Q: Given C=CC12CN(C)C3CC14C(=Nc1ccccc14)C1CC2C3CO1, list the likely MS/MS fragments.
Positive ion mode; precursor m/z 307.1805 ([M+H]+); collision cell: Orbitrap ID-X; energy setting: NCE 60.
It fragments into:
70.065	100
307.183	90	C20H23N2O+
44.049	78	C2H6N+
180.081	65	C13H10N+
220.113	56	C16H14N+
167.073	54	C12H9N+
197.083	54	C13H11NO+
181.089	51	C13H11N+
217.089	51	C16H11N+
238.123	49	C16H16NO+
204.081	43	C15H10N+
130.065	38
205.089	37	C15H11N+
168.081	35	C12H10N+
218.097	35	C16H12N+
231.106	32	C17H13N+
